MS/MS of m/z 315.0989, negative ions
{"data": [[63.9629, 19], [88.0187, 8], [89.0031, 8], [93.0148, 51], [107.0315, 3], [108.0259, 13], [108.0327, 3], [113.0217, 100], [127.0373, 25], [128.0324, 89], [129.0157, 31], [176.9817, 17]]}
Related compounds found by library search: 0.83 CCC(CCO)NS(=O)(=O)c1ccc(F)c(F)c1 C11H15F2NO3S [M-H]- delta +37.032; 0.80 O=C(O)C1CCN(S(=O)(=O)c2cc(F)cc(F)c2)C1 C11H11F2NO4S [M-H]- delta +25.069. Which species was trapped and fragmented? [M-H]-. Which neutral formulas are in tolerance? C14H18F2N2O2S (+1.5 ppm), C19H21ClS (+2.9 ppm), C16H19ClF2O2 (+6.4 ppm), C10H14F2N8S (+10.0 ppm); 61 CHNOPSFCl formulas within 10 ppm. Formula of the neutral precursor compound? C14H18F2N2O2S. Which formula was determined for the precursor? C14H17F2N2O2S-. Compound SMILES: O=S(=O)(NC1CCN2CCCCC12)c1cc(F)cc(F)c1. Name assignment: 3,5-difluoro-N-(octahydroindolizin-1-yl)benzene-1-sulfonamide. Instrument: Bruker timsTOF Pro 2. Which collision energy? 60 eV. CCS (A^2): 168.4.
